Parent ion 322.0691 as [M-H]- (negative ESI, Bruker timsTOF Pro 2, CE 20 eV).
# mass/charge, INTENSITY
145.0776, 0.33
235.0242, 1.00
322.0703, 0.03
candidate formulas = C10H14FN3O8 (-0.4 ppm), C14H17N3O2S2 (+0.5 ppm), C7H14F4N5O3P (-2.1 ppm), C9H18ClF3N3O2P (-4.2 ppm), C13H22ClNO2S2 (-5.2 ppm); 74 CHNOPSFCl formulas within 10 ppm
formula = C14H17N3O2S2
precursor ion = C14H16N3O2S2-
smiles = CCOC(=O)CSc1nnc(Nc2cccc(C)c2C)s1
name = ethyl 2-({5-[(2,3-dimethylphenyl)amino]-1,3,4-thiadiazol-2-yl}sulfanyl)acetate
